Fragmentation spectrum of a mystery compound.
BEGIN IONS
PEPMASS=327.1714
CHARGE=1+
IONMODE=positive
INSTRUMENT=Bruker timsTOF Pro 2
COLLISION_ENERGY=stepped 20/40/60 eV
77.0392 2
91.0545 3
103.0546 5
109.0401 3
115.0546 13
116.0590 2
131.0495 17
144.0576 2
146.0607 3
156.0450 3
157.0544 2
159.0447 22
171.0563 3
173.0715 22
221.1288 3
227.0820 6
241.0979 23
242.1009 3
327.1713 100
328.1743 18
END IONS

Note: [M+H]+ assumed; M = 327.1714 - 1.0073 = 326.1641 Da.
Within 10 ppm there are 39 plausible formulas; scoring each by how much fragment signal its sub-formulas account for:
C19H22N2O3 +3.3 ppm, 84%
C9H20F2N8O3 +4.5 ppm, 54%
C14H23ClN6O +5.9 ppm, 66%
C13H23N6O2P +6.5 ppm, 76%
C12H19FN8O2 +8.0 ppm, 81%
The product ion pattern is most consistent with C19H22N2O3 (mass error +3.3 ppm, RDBE 10).
Here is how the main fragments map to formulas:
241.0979 C14H13N2O2+, loss of C5H10O
227.0820 C13H11N2O2+, loss of C6H12O
173.0715 C10H9N2O+, loss of C9H14O2
156.0450 C10H6NO+, loss of C9H17NO2
131.0495 C9H7O+, loss of C10H16N2O2
115.0546 C9H7+, loss of C10H16N2O3
103.0546 C8H7+, loss of C11H16N2O3
Assign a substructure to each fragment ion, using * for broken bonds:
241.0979 *CCC(*)c1nnc(C2=Cc3ccccc3OC2)o1
227.0820 *CC(*)c1nnc(C2=Cc3ccccc3OC2)o1
131.0495 *C1=Cc2ccccc2OC1
Everything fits n1nc(C2CCOC2C(C)(C)C)oc1C1=Cc2ccccc2OC1, a C19H22N2O3 molecule.
